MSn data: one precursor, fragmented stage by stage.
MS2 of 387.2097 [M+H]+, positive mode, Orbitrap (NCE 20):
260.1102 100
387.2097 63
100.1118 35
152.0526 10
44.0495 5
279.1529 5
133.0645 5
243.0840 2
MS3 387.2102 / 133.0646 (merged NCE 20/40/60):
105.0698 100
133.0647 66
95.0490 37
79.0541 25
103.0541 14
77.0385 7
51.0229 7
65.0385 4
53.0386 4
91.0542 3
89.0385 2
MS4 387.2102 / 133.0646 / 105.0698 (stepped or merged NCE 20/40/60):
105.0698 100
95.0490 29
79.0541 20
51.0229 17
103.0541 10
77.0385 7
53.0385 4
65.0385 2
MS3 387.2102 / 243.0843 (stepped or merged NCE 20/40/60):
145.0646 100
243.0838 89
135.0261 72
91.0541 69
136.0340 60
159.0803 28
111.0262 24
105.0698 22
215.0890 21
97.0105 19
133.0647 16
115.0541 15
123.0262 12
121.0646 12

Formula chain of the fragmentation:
C22H31N2O2S+, minus C13H22N2OS gives C9H9O+, minus CO gives C8H9+
C22H31N2O2S+, minus C7H16N2O gives C15H15OS+
FORMULA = C22H30N2O2S
SMILES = CCC(C)CNCC(=O)N1CCc2sccc2C1COc1cccc(C)c1
NAME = RU-SKI 43
